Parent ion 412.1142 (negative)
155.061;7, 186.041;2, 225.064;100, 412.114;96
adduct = [M-H]-
neutral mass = 413.1212
formula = C19H14F3N7O
precursor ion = C19H13F3N7O-
fragments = 225.064 C11H8F3N2-, 155.061 C10H7N2-
rdbe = 15
smiles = Cc1cccc(-n2ncc(C(=O)Nc3ccc(-n4nccn4)nc3)c2C(F)(F)F)c1
instrument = Bruker timsTOF Pro 2
collision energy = 20 eV
ccs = 201.1
